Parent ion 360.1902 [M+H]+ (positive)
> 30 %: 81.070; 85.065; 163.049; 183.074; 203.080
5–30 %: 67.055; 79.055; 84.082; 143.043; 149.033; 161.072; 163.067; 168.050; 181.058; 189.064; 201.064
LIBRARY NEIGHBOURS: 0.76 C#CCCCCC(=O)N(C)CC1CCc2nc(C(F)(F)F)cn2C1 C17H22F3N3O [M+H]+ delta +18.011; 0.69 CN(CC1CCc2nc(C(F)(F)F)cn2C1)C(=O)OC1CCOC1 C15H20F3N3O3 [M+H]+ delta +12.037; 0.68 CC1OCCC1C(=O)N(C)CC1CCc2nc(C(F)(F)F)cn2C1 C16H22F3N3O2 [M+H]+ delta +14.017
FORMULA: C17H24F3N3O2
SMILES: CN(CC1CCc2nc(C(F)(F)F)cn2C1)C(=O)CC1CCCCO1
INSTRUMENT: Bruker timsTOF Pro 2
COLLISION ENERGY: 60 eV
CCS: 176.5
